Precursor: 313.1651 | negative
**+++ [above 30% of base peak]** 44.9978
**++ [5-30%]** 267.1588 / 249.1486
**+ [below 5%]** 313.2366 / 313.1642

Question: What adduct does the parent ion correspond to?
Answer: [M+HCOO]-
Question: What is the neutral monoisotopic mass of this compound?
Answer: 268.1675
Question: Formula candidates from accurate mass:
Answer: C15H24O4 (-2.1 ppm), C8H21FN6O3 (+3.7 ppm), C8H24N6O2S (-4.7 ppm); 7 CHNOPSFCl formulas within 5 ppm
Question: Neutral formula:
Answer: C15H24O4
Question: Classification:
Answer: Organoheterocyclic compounds / Oxepanes
Question: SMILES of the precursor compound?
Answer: C=C(C)C1CC(O)C(C)C12CC(O)C1(C)OC1C2O
Question: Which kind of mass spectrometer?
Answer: Orbitrap ID-X
Question: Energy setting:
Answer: 15% (normalized)
